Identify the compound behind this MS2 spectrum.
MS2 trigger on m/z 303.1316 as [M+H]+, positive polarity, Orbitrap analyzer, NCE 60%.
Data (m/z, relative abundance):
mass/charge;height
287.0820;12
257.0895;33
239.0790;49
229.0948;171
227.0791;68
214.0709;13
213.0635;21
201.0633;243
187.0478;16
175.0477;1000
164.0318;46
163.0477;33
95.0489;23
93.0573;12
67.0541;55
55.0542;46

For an [M+H]+ ion, the uncharged species has mass 303.1316 - 1.0073 = 302.1243 Da.
Formula: C14H17F3N2O2, +0.4 ppm, RDBE 6 (one of 20 candidates at 5 ppm).
Working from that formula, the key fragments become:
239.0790 C12H10F3N2+, loss of C2H8O2
229.0948 C11H12F3N2+, loss of C3H6O2
227.0791 C11H10F3N2+, loss of C3H8O2
201.0633 C9H8F3N2+, loss of C5H10O2
175.0477 C7H6F3N2+, loss of C7H12O2
67.0541 C5H7+, loss of C9H11F3N2O2
55.0542 C4H7+, loss of C10H11F3N2O2
Answer: C14H17F3N2O2, CCOC(=O)C1CCN(c2ccc(C(F)(F)F)cn2)CC1
